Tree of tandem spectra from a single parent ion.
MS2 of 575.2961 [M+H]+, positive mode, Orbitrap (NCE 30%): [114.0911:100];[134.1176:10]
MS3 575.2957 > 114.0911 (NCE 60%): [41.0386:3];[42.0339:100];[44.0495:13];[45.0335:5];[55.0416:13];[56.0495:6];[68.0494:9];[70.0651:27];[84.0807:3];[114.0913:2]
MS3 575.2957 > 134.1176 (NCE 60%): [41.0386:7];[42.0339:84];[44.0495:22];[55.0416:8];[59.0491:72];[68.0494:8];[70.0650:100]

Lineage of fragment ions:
C30H43N2O9+ -(C24H31NO8)-> C6H12NO+
C30H43N2O9+ -(C24H27NO7)-> C6H16NO2+
Which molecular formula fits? C30H42N2O9
Molecular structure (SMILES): CCc1c(O)cc(O)c(C(=O)c2ccc(OCCN3CCOCC3)c(OC)c2)c1CC(=O)N(CCOC)CCOC
